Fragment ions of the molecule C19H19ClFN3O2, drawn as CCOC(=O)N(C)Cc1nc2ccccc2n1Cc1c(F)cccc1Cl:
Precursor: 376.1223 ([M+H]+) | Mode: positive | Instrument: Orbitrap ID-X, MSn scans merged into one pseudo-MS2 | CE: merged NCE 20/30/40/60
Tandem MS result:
n, mz, rel. int., assignment
1, 237.0822, 1.00, C15H10FN2+
2, 376.1222, 0.59, C19H20ClFN3O2+
3, 143.0056, 0.48, C7H5ClF+
4, 273.0590, 0.41, C15H11ClFN2+
5, 238.0900, 0.31, C15H11FN2+
6, 236.0744, 0.29, C15H9FN2+
7, 253.0526, 0.09, C15H10ClN2+
8, 107.0290, 0.05, C7H4F+
9, 65.0385, 0.05, 
10, 92.0493, 0.04, 
11, 271.0434, 0.04, C15H9ClFN2+
12, 134.0399, 0.04, 
13, 218.0839, 0.04, C15H10N2+
14, 333.0799, 0.03, 
15, 330.0804, 0.02, C17H14ClFN3O+
16, 108.0368, 0.02, C7H5F+
